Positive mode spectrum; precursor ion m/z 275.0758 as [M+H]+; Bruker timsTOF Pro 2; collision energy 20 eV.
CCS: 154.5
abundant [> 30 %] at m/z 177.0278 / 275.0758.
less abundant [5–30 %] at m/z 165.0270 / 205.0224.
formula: C10H9F3N4O2
precursor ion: C10H10F3N4O2+
fragments: 177.0278 C6H4F3N2O+; 165.0270 C5H4F3N2O+
groups: trifluoromethyl
name: 2-[(3-ethyl-1,2,4-oxadiazol-5-yl)methyl]-6-(trifluoromethyl)-2,3-dihydropyridazin-3-one
smiles: CCc1noc(Cn2nc(C(F)(F)F)ccc2=O)n1
